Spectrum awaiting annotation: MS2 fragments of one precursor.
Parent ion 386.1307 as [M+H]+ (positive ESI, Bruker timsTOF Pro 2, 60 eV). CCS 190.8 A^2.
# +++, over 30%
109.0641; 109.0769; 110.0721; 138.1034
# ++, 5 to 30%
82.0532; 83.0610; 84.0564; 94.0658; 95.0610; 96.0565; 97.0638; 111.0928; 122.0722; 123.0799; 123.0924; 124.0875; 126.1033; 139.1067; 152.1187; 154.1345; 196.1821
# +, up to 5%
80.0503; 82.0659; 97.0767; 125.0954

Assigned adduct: [M+H]+. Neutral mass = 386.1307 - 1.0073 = 385.1234 Da.
Taking C17H24ClN3O3S from the 124 candidates at 10 ppm (+1.9 ppm error, RDBE 7).
Annotated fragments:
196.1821 C11H22N3+, loss of C6H3ClO3S
154.1345 C8H16N3+, loss of C9H9ClO3S
152.1187 C8H14N3+, loss of C9H11ClO3S
138.1034 C7H12N3+, loss of C10H13ClO3S
126.1033 C6H12N3+, loss of C11H13ClO3S
124.0875 C6H10N3+, loss of C11H15ClO3S
123.0924 C7H11N2+, loss of C10H14ClNO3S
109.0769 C6H9N2+, loss of C11H16ClNO3S
94.0658 C6H8N+, loss of C11H17ClN2O3S
Substructure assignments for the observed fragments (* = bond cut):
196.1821 *Nc1cnn(CCC(C)C)c1C(C)C
138.1034 *Cn1ncc(N*)c1C(C)C
126.1033 *Nc1cnn(*)c1C(C)C
124.0875 *Nc1cnn(*)c1C(C)C
Our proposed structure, CC(C)CCn1ncc(NS(=O)(=O)c2cccc(Cl)c2O)c1C(C)C, matches the formula C17H24ClN3O3S.
